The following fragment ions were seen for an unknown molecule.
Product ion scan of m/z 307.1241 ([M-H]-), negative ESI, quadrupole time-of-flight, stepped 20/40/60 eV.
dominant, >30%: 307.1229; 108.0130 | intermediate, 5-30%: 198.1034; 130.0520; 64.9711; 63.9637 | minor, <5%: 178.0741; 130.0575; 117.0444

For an [M-H]- ion, the uncharged species has mass 307.1241 + 1.0073 = 308.1314 Da.
Against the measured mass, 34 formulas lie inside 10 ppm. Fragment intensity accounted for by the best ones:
C11H21FN4O3S -1.5 ppm, 98%
C14H20N4O2S +2.2 ppm, 100%
C12H25N2O3PS -3.2 ppm, 98%
C13H25ClN2O2S -3.7 ppm, 92%
C11H24N4O2S2 -8.7 ppm, 82%
Tie-break: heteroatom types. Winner C14H20N4O2S (+2.2 ppm, RDBE 7); runner-up C11H21FN4O3S needs more element kinds.
Diagnostic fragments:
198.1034 C12H12N3-, loss of C2H7NO2S
130.0520 C8H6N2-, loss of C6H13N2O2S
108.0130 C2H6NO2S-, loss of C12H13N3
64.9711 HO2S-, loss of C14H18N4
63.9637 O2S-, loss of C14H19N4
Assign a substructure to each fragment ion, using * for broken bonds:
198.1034 *C1CCN(Cc2cccc3cn[nH]c23)C1
130.0520 *Cc1cccc2cn[nH]c12
108.0130 *S(=O)(=O)NCC
Taken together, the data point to N-ethyl-1-[(1H-indazol-7-yl)methyl]pyrrolidine-3-sulfonamide (C14H20N4O2S; CCNS(=O)(=O)C1CCN(Cc2cccc3cn[nH]c23)C1).
Stereoisomers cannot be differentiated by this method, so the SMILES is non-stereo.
